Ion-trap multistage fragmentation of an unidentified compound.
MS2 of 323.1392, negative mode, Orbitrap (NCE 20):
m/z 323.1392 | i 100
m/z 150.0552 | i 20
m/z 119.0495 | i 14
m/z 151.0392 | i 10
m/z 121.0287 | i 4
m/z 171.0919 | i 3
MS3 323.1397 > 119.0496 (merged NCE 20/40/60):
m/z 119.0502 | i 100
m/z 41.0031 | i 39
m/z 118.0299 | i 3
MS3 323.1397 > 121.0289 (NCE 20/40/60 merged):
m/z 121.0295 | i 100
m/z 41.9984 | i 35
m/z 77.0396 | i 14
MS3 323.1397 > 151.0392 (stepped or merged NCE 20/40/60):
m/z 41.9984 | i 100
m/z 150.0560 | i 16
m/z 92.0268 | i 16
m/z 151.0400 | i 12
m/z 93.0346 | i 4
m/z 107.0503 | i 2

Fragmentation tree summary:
C19H19N2O3- -(C11H12N2O2)-> C8H7O-
C19H19N2O3- -(C12H14N2O)-> C7H5O2-
Q: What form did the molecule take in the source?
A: [M-H]-
Q: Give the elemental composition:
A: C19H20N2O3
Q: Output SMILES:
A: CCC1=NN(C(=O)c2ccc(OC)cc2)C(O)(c2ccccc2)C1
